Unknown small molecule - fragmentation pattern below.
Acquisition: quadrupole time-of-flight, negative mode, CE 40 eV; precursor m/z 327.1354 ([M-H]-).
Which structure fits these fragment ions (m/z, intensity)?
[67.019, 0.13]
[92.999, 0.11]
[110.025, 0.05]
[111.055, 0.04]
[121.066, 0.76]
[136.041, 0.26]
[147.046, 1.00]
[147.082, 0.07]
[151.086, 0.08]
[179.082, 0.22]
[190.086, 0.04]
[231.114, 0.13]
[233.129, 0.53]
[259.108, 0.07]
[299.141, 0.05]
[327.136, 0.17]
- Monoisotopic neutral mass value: 328.1423
- Elemental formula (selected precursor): C18H19N2O4-
- Assigned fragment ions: 233.129 C13H17N2O2-; 147.046 C9H7O2-; 121.066 C8H9O-
- Calculated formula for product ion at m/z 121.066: C8H9O-
- Lost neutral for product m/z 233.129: C5H2O2
- Neutral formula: C18H20N2O4
- Count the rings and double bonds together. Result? 10
- Present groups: amide; phenol; benzene ring; piperazine; furan
- What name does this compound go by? 1-[4-(furan-2-carbonyl)piperazin-1-yl]-2-(3-hydroxy-4-methylphenyl)ethan-1-one
- Structural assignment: Cc1ccc(CC(=O)N2CCN(C(=O)c3ccco3)CC2)cc1O
